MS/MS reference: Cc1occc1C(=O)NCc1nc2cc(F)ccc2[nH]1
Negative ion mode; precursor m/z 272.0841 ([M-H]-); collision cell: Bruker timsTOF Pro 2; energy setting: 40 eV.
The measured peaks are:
LOW, 0-5% | 81.0331 [C5H5O-],115.0285 [C7H3N2-],115.0318
MID, 5-30% | 148.0442 [C8H5FN2-],162.0462 [C8H5FN3-],165.0455
HIGH, 30-100% | 124.0400 [C6H6NO2-],135.0359 [C7H4FN2-],164.0629 [C8H7FN3-]
